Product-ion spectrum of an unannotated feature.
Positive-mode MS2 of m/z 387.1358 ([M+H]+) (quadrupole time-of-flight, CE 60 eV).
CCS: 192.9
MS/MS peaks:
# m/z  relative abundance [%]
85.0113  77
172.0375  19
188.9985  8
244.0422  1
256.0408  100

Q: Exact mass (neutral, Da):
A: 386.1276
Q: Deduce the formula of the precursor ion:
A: C18H22F3N2O2S+
Q: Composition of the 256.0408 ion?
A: C12H9F3NS+
Q: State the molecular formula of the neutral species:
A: C18H21F3N2O2S
Q: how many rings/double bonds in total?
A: 8
Q: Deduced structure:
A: COC1CC(CO)N(Cc2sc(-c3ccc(C(F)(F)F)cc3)nc2C)C1
